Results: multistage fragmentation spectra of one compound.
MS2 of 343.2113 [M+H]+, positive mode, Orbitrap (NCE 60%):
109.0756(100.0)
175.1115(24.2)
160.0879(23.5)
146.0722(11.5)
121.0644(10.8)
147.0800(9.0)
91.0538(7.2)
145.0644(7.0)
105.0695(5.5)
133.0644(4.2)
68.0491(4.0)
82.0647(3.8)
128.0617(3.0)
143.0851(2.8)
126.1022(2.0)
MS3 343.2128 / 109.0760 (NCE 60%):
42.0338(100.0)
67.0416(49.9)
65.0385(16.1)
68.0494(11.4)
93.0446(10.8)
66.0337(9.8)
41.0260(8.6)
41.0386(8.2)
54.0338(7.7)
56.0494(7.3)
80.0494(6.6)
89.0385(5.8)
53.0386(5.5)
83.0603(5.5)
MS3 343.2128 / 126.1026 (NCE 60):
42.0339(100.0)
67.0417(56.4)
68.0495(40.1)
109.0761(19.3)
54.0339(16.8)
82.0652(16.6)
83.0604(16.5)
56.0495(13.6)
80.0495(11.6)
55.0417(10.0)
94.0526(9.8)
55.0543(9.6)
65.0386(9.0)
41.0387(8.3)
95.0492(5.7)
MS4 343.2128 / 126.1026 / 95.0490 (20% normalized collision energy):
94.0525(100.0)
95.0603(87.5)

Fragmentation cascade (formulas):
C19H27N4O2+, minus C13H18N2O2 gives C6H9N2+
C19H27N4O2+, minus C13H15NO2 gives C6H12N3+
{"formula": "C19H26N4O2", "smiles": "COc1cccc2c1CCCC(NC(=O)NCCc1cnn(C)c1)C2"}
